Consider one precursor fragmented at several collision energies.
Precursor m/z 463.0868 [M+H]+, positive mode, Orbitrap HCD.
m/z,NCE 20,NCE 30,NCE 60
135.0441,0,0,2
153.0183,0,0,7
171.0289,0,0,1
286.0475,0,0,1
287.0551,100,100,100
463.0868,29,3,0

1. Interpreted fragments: 287.0551 C15H11O6+
2. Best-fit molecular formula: C21H18O12
3. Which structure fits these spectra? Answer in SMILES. O=C(O)C1OC(Oc2cc(-c3cc(=O)c4c(O)cc(O)cc4o3)ccc2O)C(O)C(O)C1O
4. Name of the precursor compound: Luteolin 3'-o-glucuronide
5. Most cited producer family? Lamiaceae
